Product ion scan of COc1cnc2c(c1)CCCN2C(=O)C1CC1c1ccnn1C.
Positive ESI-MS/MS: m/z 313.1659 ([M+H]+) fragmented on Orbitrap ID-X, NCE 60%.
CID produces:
# mz, Relative intensity %, ion
80.049, 14, C5H6N+
94.065, 21, C6H8N+
96.044, 24, C5H6NO+
105.044, 5, C6H5N2+
109.076, 50, C6H9N2+
121.076, 60, C7H9N2+
124.039, 19, 
135.055, 6, C7H7N2O+
137.071, 16, C7H9N2O+
149.071, 52, C8H9N2O+
150.078, 11, C8H10N2O+
162.078, 8, C9H10N2O+
165.102, 59, C9H13N2O+
177.066, 9, C9H9N2O2+
190.073, 50, C10H10N2O2+
205.097, 100, C11H13N2O2+
